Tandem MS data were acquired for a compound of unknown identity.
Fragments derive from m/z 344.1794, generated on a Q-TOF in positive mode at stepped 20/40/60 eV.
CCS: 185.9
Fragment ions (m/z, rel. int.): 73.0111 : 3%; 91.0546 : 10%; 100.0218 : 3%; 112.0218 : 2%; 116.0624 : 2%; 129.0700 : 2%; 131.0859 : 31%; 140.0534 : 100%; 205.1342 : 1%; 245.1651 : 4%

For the [M+H]+ case the neutral comes to 344.1794 - 1.0073 = 343.1721 Da.
43 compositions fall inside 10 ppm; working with C19H25N3OS (+0.8 ppm; RDBE 9).
What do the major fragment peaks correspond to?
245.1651 C15H21N2O+, loss of C4H5NS
140.0534 C7H10NS+, loss of C12H16N2O
131.0859 C10H11+, loss of C9H15N3OS
91.0546 C7H7+, loss of C12H19N3OS; benzyl/tropylium
Pieces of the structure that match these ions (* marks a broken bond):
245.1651 *C(C)(C)NCC(=O)NC(c1ccccc1)C1CC1
140.0534 *C(C)(C)c1nc(C)cs1
131.0859 *C(c1ccccc1)C1CC1
91.0546 *C(*)c1ccccc1
Our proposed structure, Cc1csc(C(C)(C)NCC(=O)NC(c2ccccc2)C2CC2)n1, matches the formula C19H25N3OS.
